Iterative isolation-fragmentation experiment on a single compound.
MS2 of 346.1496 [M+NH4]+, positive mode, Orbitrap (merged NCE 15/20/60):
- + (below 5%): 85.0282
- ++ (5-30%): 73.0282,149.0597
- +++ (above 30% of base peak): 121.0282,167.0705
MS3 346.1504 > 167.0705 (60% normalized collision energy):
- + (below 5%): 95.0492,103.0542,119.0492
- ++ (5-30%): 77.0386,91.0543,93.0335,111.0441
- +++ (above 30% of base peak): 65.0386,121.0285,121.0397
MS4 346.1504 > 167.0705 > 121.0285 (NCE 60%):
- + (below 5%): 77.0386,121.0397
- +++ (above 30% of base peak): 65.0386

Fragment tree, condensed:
C15H24NO8+ -(C6H13NO5)-> C9H11O3+ -(C2H6O)-> C7H5O2+
- Predicted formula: C15H20O8
- Identify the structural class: Fatty acyl glycosides
- Tentative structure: O=C(CCOC1OC(CO)C(O)C(O)C1O)c1ccc(O)cc1
- Family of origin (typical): Pinaceae
